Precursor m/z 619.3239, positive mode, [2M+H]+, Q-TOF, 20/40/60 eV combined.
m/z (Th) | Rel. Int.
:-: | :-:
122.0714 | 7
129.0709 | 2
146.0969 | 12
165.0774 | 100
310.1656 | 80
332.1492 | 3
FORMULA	C17H19N5O
FRAGMENTS	310.1656 C17H20N5O+, 165.0774 C7H9N4O+, 146.0969 C10H12N+, 122.0714 C6H8N3+
SMILES	O=C(NCc1nnc2n1CCC2)N1CC=C(c2ccccc2)C1
